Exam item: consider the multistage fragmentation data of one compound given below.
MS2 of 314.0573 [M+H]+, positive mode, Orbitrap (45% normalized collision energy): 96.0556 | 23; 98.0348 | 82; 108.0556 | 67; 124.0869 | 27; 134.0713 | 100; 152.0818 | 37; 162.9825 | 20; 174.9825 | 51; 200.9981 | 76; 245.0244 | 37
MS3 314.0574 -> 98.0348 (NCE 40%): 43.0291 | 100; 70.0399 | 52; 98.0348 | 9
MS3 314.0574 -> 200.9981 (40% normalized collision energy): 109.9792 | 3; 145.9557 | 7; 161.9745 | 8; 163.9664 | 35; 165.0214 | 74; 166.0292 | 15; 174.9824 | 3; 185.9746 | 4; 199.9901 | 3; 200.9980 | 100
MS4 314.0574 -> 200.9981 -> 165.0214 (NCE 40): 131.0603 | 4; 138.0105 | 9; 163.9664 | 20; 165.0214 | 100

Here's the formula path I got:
C12H14Cl2N5O+ -(C9H10Cl2N2)-> C3H4N3O+
C12H14Cl2N5O+ -(C4H7N3O)-> C8H7Cl2N2+ -(ClH)-> C8H6ClN2+
Question: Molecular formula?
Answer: C12H13Cl2N5O
Question: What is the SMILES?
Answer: N(CC1CCC(c2ncn[nH]2)O1)c1ncc(Cl)cc1Cl
